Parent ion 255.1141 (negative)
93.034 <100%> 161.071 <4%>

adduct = [M-H]-
formula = C15H16N2O2
smiles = O=C(CCCOc1ccccc1)Nc1ccncc1
instrument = Bruker timsTOF Pro 2
collision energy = 20 eV
ccs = 174.6
